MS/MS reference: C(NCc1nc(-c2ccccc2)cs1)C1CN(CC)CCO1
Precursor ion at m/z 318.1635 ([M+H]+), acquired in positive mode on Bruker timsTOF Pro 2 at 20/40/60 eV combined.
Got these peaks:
large [> 30 %]: 114.092 134.019 162.038 318.164 | medium [5–30 %]: 85.053 91.055 100.076 128.107 157.134 174.038 | small [≤ 5 %]: 84.081 86.097 102.092 205.080
